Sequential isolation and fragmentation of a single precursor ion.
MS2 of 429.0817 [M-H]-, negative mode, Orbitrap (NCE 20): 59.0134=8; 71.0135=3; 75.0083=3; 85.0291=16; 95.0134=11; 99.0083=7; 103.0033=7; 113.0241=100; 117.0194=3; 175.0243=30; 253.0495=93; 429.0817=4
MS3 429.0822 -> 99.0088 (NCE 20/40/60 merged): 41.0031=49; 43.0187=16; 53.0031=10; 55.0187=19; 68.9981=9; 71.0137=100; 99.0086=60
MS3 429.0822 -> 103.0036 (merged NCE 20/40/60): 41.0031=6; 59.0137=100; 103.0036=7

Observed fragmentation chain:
C21H17O10- -(C17H14O7)-> C4H3O3-
C21H17O10- -(C18H14O6)-> C3H3O4-
{"formula": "C21H18O10", "smiles": "c1cccc(-c2cc(=O)c3c(O)cc(OC4OC(C(=O)O)C(O)C(O)C4O)cc3o2)c1", "name": "Chrysin 7-glucuronide", "reported_from": "Scutellaria comosa, Scutellaria schachristanica and others"}
